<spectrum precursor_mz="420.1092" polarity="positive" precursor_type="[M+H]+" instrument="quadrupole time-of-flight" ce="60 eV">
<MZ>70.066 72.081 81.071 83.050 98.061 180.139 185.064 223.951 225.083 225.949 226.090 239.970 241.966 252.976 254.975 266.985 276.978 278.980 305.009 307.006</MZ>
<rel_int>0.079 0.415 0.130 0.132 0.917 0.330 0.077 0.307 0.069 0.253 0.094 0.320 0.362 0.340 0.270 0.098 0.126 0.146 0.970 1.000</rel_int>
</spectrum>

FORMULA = C20H23BrFN3O
NAME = 2-[1-(6-bromo-7-fluoroquinolin-2-yl)piperidin-4-yl]-1-(pyrrolidin-1-yl)ethan-1-one
SMILES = O=C(CC1CCN(c2ccc3cc(Br)c(F)cc3n2)CC1)N1CCCC1
